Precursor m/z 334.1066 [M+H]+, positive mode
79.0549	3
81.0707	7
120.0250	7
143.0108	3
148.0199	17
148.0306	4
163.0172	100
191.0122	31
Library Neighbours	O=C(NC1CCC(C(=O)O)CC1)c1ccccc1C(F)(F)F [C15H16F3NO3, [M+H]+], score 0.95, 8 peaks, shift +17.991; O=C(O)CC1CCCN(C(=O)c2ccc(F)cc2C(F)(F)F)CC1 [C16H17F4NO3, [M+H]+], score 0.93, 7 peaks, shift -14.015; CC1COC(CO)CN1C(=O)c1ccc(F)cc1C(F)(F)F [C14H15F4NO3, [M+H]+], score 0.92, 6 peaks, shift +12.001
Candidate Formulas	C15H15F4NO3 (+1.6 ppm), C21H16FNS (+1.7 ppm), C14H24NO2PS2 (+2.1 ppm), C16H11N7O2 (+5.7 ppm), C11H24ClNO6S (-5.9 ppm); 73 CHNOPSFCl formulas within 10 ppm
Formula	C15H15F4NO3
Fragments	163.0172 C7H3F4+; 120.0250 C7H3FN+; 81.0707 C6H9+
Smiles	O=C(NC1CCC(C(=O)O)CC1)c1ccc(F)cc1C(F)(F)F
Name	4-[4-fluoro-2-(trifluoromethyl)benzamido]cyclohexane-1-carboxylic acid
Instrument	Bruker timsTOF Pro 2
Collision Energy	60 eV
Ccs	164.8
